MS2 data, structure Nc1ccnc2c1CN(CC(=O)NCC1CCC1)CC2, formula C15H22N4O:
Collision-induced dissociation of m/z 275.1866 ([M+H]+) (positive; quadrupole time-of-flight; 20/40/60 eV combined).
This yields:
high: 94.066 121.077 275.187
mid: 132.069 133.076 162.103
low: 93.058 106.065 135.092 167.118 190.098
